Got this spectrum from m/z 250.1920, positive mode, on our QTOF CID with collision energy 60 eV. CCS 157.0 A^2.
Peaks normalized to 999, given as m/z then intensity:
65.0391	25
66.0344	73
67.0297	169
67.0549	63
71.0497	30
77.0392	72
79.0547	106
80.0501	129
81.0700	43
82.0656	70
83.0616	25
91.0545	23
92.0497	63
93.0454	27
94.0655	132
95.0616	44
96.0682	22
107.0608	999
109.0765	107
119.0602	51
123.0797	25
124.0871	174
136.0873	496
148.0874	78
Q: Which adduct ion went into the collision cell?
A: [M+H]+
Q: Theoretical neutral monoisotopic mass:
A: 249.1841
Q: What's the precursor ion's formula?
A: C14H24N3O+
Q: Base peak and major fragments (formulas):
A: 136.0873 C7H10N3+; 124.0871 C6H10N3+; 107.0608 C6H7N2+
Q: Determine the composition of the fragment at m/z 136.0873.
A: C7H10N3+
Q: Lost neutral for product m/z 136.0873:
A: C7H14O
Q: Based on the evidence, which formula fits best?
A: C14H23N3O
Q: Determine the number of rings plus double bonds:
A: 5
Q: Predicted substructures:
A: aniline nitrogen, pyrimidine
Q: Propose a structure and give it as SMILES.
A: Cc1cc(C)nc(NCCCC2CCCCO2)n1
